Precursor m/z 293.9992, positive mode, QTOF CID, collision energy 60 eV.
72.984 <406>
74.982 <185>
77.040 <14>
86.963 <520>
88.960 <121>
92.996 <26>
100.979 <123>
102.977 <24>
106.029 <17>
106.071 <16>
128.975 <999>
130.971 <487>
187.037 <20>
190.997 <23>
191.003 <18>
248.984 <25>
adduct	[M+H-CH3OH]+
neutral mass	325.0176
formula	C14H12ClNO4S
smiles	C(=O)(Nc1sc2c(c1C(=O)OC)CCC2)c1ccoc1Cl
